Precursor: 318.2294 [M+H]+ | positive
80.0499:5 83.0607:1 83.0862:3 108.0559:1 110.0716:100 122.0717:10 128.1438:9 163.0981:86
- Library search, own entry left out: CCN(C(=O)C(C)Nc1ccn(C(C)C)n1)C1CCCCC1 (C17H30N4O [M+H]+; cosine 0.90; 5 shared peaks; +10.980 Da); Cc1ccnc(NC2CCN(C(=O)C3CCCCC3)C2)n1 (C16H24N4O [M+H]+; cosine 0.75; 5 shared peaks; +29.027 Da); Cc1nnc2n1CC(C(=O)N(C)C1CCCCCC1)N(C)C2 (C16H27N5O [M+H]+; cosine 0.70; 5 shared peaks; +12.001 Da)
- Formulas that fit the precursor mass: C17H27N5O (+1.8 ppm), C14H28FN5O2 (-1.8 ppm), C15H32N3O2P (-3.4 ppm), C16H31NO5 (+6.0 ppm); 8 CHNOPSFCl formulas within 10 ppm
- Determine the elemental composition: C17H27N5O
- What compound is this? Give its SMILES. CCN(C(=O)C(C)Nc1ccn(CCC#N)n1)C1CCCCC1
- Instrument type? Bruker timsTOF Pro 2
- CE: 40 eV
- Collision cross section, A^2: 177.4
